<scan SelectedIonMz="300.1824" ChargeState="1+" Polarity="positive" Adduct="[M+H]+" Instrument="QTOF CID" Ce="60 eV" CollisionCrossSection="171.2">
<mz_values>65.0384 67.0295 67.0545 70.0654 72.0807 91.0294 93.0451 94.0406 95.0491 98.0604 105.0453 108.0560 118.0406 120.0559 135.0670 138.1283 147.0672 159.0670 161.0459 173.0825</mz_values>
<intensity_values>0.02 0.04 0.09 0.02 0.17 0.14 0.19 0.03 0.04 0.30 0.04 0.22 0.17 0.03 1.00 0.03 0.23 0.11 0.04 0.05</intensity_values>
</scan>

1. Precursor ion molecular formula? C16H22N5O+
2. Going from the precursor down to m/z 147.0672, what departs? C9H15NO
3. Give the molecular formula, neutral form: C16H21N5O
4. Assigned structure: N1(C(=O)C2CCC(Nc3nc(C)cc(C#N)n3)C2)CCCC1
